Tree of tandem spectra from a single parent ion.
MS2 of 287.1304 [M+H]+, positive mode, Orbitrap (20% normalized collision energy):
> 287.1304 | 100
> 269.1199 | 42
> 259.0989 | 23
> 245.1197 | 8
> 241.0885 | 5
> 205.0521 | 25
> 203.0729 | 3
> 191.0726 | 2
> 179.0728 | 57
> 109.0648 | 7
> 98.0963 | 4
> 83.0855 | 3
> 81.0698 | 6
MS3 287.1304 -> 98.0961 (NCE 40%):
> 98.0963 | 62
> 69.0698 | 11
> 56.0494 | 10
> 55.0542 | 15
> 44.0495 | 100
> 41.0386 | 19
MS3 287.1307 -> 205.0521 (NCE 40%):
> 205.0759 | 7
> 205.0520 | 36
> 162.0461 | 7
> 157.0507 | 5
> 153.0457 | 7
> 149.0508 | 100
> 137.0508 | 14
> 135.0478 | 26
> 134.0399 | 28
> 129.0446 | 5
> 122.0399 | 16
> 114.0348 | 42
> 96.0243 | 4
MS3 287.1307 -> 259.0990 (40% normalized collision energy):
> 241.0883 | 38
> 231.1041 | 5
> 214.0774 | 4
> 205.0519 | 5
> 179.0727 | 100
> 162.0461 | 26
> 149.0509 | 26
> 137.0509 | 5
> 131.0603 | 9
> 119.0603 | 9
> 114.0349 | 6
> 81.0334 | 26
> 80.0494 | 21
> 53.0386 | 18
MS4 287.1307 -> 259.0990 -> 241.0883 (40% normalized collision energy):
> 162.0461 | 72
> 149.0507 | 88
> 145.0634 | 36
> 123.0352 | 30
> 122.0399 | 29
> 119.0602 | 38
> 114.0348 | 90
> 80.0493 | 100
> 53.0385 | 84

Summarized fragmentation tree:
C15H16FN4O+ -(C9H4FN3O)-> C6H12N+
C15H16FN4O+ -(C6H10)-> C9H6FN4O+
C15H16FN4O+ -(C2H4)-> C13H12FN4O+ -(H2O)-> C13H10FN4+
Formula	C15H15FN4O
Smiles	O=C(Nc1ccn(-c2ncccc2F)n1)C1CC12CCC2
